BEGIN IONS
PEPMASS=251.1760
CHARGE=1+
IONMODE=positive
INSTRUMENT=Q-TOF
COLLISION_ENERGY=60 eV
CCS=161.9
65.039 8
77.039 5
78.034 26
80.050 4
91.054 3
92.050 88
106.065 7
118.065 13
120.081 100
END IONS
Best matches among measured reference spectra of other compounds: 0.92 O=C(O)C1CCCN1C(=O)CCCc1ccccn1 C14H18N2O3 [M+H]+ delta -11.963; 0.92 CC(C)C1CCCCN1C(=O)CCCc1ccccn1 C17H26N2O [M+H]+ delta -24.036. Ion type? [M+H]+. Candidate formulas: C7H22N8S (-0.4 ppm), C14H22N2O2 (+2.4 ppm), C13H27ClO2 (-4.9 ppm), C9H23ClN6 (+5.8 ppm), C7H19FN8O (+8.5 ppm); 7 CHNOPSFCl formulas within 10 ppm. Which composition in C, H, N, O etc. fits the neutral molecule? C14H22N2O2. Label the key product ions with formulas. 120.081 C8H10N+, 92.050 C6H6N+, 78.034 C5H4N+. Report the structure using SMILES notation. CC(C)C(O)CNC(=O)CCCc1ccccn1.
